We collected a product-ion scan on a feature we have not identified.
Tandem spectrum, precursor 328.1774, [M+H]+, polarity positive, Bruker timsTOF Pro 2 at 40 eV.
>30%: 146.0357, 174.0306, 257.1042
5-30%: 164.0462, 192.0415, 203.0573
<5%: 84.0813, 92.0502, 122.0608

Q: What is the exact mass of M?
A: 327.1695
Q: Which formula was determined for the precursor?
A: C17H22N5O2+
Q: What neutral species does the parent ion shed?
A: C4H9N (pyrrolidine) to 257.1042
Q: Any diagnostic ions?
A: 84.0813 = tetrahydropyridinium (piperidine type)
Q: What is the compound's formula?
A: C17H21N5O2
Q: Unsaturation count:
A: 10
Q: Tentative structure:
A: O=C(c1cc2c(=O)[nH]cnc2cn1)N1CCCC(N2CCCC2)C1
